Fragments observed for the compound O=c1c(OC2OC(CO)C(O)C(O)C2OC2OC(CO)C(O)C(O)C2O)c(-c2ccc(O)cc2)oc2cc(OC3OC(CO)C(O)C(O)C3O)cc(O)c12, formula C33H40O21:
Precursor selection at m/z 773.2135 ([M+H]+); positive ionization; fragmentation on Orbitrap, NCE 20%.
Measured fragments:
85.0280[60]|127.0386[30]|145.0492[72]|287.0549[999]|449.1073[545]
